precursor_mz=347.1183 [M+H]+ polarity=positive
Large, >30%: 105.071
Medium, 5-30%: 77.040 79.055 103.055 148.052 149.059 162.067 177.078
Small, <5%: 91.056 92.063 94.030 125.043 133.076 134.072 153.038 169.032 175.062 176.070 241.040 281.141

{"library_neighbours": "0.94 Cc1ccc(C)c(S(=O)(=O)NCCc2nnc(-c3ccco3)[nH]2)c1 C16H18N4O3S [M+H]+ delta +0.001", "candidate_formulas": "C16H18N4O3S (+3.1 ppm), C11H25Cl2N4O2P (+5.2 ppm), C12H22Cl2F2N4O (-8.2 ppm); 89 CHNOPSFCl formulas within 10 ppm", "formula": "C16H18N4O3S", "fragments": "162.067 C8H8N3O+; 105.071 C8H9+; 103.055 C8H7+", "groups": "sulfonamide; benzene ring; furan", "smiles": "Cc1ccc(S(=O)(=O)NCCc2nnc(-c3ccco3)[nH]2)c(C)c1", "name": "N-{2-[5-(furan-2-yl)-4H-1,2,4-triazol-3-yl]ethyl}-2,4-dimethylbenzene-1-sulfonamide", "instrument": "Bruker timsTOF Pro 2", "collision_energy": "40 eV", "ccs": "179.5"}
